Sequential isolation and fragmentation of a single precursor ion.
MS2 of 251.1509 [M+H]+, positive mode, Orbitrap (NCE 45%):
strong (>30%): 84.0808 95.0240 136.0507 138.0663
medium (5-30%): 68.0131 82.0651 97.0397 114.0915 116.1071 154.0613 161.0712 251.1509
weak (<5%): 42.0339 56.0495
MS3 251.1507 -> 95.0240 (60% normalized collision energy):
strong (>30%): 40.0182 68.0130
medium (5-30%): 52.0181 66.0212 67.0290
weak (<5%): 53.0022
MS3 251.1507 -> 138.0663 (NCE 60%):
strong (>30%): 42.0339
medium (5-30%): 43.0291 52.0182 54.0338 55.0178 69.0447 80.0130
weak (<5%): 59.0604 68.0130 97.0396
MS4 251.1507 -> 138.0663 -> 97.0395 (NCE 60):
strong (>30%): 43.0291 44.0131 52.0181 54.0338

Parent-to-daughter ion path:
C12H19N4O2+ -(C6H11NO)-> C6H8N3O+ -(C2H3N)-> C4H5N2O+
- Top-ranked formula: C12H18N4O2
- Elucidated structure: COC1CCCN(C(=O)c2cnc(C)nc2N)C1
